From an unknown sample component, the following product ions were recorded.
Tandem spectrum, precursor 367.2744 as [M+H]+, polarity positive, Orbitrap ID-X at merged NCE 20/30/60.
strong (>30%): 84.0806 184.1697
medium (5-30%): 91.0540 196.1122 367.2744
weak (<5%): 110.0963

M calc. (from [M+H]+): 367.2744 - 1.0073 = 366.2671 Da
Against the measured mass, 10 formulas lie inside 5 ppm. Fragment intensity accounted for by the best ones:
C24H34N2O 0.0 ppm, 100%
C14H32F2N8O +1.1 ppm, 89%
C21H35FN2O2 -3.1 ppm, 96%
Scoring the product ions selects C24H34N2O (mass error 0.0 ppm, RDBE 9).
Interpreting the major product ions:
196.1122 C14H14N+, loss of C10H21NO
184.1697 C11H22NO+, loss of C13H13N
110.0963 C7H12N+, loss of C17H23NO
91.0540 C7H7+, loss of C17H28N2O; benzyl/tropylium
84.0806 C5H10N+, loss of C19H25NO
Fragments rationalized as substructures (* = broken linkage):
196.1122 *CN(Cc1ccccc1)c1ccccc1
184.1697 *CC(COCC(C)C)N1CCCC1
110.0963 *CC(C*)N1CCCC1
91.0540 *Cc1ccccc1
The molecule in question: bepridil (C24H34N2O), SMILES CC(C)COCC(CN(Cc1ccccc1)c1ccccc1)N1CCCC1.
